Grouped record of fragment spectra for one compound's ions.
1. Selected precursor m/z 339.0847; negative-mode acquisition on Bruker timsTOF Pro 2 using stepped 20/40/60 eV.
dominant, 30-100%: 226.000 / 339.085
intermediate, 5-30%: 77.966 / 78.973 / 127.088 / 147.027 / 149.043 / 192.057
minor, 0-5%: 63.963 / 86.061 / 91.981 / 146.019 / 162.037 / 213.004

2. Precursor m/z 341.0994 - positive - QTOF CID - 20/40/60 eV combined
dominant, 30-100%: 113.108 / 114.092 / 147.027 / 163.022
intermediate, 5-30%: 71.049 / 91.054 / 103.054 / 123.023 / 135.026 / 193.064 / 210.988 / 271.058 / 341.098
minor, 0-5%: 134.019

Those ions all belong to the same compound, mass 340.0920 from 339.0847 as [M-H]-, 340.0921 from 341.0994 as [M+H]+.
formula	C15H20N2O3S2
fragments	from the [M+H]+ precursor, 271.058 C11H15N2O2S2+, 147.027 C9H7S+, 123.023 C2H7N2O2S+, 114.092 C6H12NO+, 113.108 C6H13N2+
smiles	Cc1sc2ccccc2c1S(=O)(=O)NCCNC(=O)C(C)C
name	2-methyl-N-[2-(2-methyl-1-benzothiophene-3-sulfonamido)ethyl]propanamide
